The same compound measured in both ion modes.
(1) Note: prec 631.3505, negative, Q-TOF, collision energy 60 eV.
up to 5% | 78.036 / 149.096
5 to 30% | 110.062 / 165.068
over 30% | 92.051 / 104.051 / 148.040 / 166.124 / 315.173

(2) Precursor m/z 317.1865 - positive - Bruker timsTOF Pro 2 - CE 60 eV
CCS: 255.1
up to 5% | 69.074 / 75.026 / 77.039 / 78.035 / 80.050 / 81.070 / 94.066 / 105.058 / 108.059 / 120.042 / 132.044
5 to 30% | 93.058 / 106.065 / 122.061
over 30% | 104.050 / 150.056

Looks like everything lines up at 316.1789 from 631.3505 as [2M-H]-, 316.1792 from 317.1865 as [M+H]+ neutral.
Formula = C18H24N2O3
Fragments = from the [2M-H]- precursor, 315.173 C18H23N2O3-; 166.124 C10H16NO-; 148.040 C8H6NO2-; 104.051 C7H6N-; 92.051 C6H6N-
Smiles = CC(C)=CC1C(C(=O)NC(Cc2ccncc2)C(=O)O)C1(C)C
